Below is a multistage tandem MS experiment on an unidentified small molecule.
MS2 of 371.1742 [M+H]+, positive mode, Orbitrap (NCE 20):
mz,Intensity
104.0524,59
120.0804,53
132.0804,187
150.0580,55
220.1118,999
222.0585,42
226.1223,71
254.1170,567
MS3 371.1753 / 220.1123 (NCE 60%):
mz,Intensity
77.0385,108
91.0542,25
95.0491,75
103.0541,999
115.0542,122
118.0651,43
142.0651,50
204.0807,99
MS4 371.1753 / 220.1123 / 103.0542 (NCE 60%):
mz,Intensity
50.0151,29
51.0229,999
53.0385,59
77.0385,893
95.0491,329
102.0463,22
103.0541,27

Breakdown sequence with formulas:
C24H23N2O2+, minus C8H9NO2 gives C16H14N+, minus C8H7N gives C8H7+
Which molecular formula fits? C24H22N2O2
Structural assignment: c1ccccc1OCC(=O)NCC(c1ccccc1)c1c[nH]c2ccccc12
